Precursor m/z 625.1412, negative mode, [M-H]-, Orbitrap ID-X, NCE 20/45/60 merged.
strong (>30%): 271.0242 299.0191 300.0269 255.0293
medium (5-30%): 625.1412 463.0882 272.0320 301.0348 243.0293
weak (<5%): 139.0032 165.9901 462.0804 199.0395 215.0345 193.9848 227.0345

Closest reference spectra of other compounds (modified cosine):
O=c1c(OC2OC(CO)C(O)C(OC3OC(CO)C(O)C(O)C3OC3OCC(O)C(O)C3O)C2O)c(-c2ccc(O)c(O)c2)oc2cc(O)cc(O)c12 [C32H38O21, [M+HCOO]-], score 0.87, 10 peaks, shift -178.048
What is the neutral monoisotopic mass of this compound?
626.1483
Elemental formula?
C27H30O17
Major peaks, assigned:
300.0269 C15H8O7-, 299.0191 C15H7O7-, 271.0242 C14H7O6-
To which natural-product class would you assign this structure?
Shikimates and Phenylpropanoids; Flavonoids; Flavonols
What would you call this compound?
Linocinamarin
Write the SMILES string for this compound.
O=c1c(OC2OC(CO)C(O)C(O)C2O)c(-c2ccc(O)cc2)oc2c(OC3OC(CO)C(O)C(O)C3O)c(O)cc(O)c12
